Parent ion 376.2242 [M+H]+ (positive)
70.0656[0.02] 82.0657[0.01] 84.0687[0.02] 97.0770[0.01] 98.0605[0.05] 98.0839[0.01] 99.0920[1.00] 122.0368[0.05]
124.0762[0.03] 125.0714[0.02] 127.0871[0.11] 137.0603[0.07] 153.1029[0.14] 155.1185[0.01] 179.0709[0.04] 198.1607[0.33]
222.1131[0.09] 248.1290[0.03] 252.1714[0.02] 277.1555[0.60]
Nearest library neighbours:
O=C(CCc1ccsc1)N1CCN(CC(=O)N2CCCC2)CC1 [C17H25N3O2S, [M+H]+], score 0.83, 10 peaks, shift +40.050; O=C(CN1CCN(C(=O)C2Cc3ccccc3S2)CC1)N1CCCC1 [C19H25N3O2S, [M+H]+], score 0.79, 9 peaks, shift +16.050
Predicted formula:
C20H29N3O4
Top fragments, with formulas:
277.1555 C15H21N2O3+; 222.1131 C12H16NO3+; 198.1607 C10H20N3O+; 153.1029 C8H13N2O+; 137.0603 C8H9O2+; 127.0871 C6H11N2O+; 99.0920 C5H11N2+; 98.0605 C5H8NO+
Tentative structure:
COc1ccccc1OCCC(=O)N1CCN(CC(=O)N2CCCC2)CC1
Instrument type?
Bruker timsTOF Pro 2
Which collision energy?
40 eV
CCS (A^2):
188.1
